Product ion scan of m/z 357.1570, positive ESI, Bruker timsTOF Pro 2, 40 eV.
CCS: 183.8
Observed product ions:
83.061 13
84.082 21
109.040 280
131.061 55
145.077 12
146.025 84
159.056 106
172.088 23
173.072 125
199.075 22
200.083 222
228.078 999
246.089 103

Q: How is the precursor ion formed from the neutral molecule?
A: [M+H]+
Q: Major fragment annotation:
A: 228.078 C12H10N3O2+; 200.083 C11H10N3O+; 173.072 C10H9N2O+; 159.056 C9H7N2O+; 146.025 C8H4NO2+; 131.061 C8H7N2+; 109.040 C5H5N2O+
Q: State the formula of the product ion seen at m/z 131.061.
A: C8H7N2+
Q: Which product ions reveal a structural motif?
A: 84.082 = tetrahydropyridinium (piperidine type)
Q: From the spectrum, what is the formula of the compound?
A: C18H20N4O4
Q: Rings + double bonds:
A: 11
Q: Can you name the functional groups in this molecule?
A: carboxylic acid, amide, benzene ring, piperidine, imidazole
Q: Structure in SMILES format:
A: Cn1cncc1C(=O)Nc1cccc(C(=O)N2CCCCC2C(=O)O)c1
